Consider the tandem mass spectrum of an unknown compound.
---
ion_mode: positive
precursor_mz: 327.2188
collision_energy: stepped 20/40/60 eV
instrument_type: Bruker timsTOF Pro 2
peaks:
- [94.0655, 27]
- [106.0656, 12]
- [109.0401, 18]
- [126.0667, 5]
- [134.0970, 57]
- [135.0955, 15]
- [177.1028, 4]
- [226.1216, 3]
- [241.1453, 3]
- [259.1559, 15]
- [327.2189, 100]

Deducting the [M+H]+ adduct from the precursor gives 327.2188 - 1.0073 = 326.2115 Da.
The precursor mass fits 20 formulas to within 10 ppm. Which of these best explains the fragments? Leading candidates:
C16H27FN4O2 -0.9 ppm, 78%
C19H26N4O +2.6 ppm, 89%
C16H30N4OS -7.7 ppm, 87%
Fragment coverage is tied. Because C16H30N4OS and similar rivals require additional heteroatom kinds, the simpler C19H26N4O is chosen (+2.6 ppm; RDBE 9).
Observed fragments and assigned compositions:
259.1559 C14H19N4O+, loss of C5H8
134.0970 C9H12N+, loss of C10H15N3O
109.0401 C5H5N2O+, loss of C14H22N2
106.0656 C7H8N+, loss of C12H19N3O
94.0655 C6H8N+, loss of C13H19N3O
Confirmed: c1(C(=O)NC(C)(C)c2ccc(C)nc2)cnn(C2CCCC2)c1C (C19H26N4O).
